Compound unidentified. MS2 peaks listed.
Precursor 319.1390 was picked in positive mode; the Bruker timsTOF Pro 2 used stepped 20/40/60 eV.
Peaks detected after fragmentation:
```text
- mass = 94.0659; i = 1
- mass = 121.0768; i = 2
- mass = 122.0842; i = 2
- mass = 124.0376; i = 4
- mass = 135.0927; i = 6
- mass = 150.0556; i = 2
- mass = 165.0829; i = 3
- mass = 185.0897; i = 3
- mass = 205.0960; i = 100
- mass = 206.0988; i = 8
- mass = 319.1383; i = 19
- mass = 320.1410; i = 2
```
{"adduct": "[M+H]+", "formula": "C13H17F3N4O2", "name": "5-{1-[3,5-dimethyl-1-(2,2,2-trifluoroethyl)-1H-pyrazol-4-yl]ethyl}-3-(methoxymethyl)-1,2,4-oxadiazole", "smiles": "COCc1noc(C(C)c2c(C)nn(CC(F)(F)F)c2C)n1"}
